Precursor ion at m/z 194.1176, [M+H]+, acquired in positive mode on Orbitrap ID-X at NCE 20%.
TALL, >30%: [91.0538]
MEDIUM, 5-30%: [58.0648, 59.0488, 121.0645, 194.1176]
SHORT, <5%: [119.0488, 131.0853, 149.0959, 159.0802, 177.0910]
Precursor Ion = C11H16NO2+
Formula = C11H15NO2
Smiles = CC(C)(C(=O)O)C(N)c1ccccc1
